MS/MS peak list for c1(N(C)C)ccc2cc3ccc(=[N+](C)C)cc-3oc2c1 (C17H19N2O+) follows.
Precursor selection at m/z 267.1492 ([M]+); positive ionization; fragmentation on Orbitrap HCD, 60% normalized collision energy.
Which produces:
# 5–30 %
223.0996; 224.1075; 252.1263; 267.1499
# > 30 %
251.1184
